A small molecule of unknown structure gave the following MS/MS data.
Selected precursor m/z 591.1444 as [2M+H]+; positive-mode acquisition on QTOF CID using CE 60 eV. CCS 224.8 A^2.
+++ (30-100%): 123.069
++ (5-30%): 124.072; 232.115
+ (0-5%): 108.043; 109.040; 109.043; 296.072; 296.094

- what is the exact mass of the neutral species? 295.0678
- Annotated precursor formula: C28H29F2N2O6S2+
- Elemental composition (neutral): C14H14FNO3S
- Sum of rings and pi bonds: 8
- Anyone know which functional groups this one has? sulfone; benzene ring; pyridine; aryl fluoride
- Please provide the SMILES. Cn1ccc(CS(=O)(=O)Cc2ccc(F)cc2)cc1=O
